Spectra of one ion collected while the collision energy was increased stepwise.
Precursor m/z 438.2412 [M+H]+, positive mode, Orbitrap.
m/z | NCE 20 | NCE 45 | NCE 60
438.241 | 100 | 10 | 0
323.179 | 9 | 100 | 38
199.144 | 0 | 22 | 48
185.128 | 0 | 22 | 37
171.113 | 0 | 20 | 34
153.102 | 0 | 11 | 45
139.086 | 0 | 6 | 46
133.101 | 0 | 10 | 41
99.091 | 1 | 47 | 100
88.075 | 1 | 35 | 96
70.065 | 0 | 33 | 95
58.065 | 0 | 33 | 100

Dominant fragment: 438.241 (C22H36N3O4S+) at low energy, 99.091 (C5H11N2+) at high energy.
1. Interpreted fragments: 323.179 C17H27N2O2S+, 199.144 C10H19N2O2+, 185.128 C9H17N2O2+, 171.113 C8H15N2O2+, 153.102 C8H13N2O+, 139.086 C7H11N2O+, 133.101 C10H13+, 99.091 C5H11N2+
2. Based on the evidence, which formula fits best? C22H35N3O4S
3. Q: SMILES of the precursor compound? COCCN1CCC(N2CCCN(S(=O)(=O)c3c(C)c(C)cc(C)c3C)CC2)C1=O
4. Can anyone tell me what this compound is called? 1-(2-METHOXYETHYL)-3-[4-(2,3,5,6-TETRAMETHYLBENZENESULFONYL)-1,4-DIAZEPAN-1-YL]PYRROLIDIN-2-ONE
